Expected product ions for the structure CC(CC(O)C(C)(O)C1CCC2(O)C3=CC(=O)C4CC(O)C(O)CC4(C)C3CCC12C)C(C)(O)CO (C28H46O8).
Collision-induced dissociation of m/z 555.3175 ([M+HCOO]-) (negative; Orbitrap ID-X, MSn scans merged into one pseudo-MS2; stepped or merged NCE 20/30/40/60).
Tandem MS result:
abundant: 73.029; 97.066; 189.113; 509.310. less abundant: 41.003; 43.019; 71.050; 85.029; 101.061; 127.076; 145.087; 153.092.
